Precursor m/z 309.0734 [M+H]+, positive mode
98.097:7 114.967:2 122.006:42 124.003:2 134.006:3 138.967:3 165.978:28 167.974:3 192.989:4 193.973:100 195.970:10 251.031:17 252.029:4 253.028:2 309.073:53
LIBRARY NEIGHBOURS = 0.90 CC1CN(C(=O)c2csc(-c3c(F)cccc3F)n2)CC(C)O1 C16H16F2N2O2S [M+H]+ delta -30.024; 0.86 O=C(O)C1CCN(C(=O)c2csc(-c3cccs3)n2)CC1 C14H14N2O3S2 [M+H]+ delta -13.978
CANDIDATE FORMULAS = C14H16N2O2S2 (+2.6 ppm), C13H18ClFO3S (+3.9 ppm), C19H10F2O2 (+4.0 ppm), C6H19Cl2N6O2P (-7.4 ppm); 76 CHNOPSFCl formulas within 10 ppm
FORMULA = C14H16N2O2S2
GROUPS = amide, morpholine, thiophene, thiazole
SMILES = CC1CN(C(=O)c2csc(-c3ccsc3)n2)C(C)CO1
INSTRUMENT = Bruker timsTOF Pro 2
COLLISION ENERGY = 20/40/60 eV combined
CCS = 170.3
